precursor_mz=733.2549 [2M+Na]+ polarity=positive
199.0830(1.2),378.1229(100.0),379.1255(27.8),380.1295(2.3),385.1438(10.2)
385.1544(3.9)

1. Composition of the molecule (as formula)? C19H18FN3O3
2. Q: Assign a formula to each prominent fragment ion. 378.1229 C19H18FN3NaO3+
3. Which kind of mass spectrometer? Bruker timsTOF Pro 2
4. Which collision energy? stepped 20/40/60 eV
5. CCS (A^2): 257.2
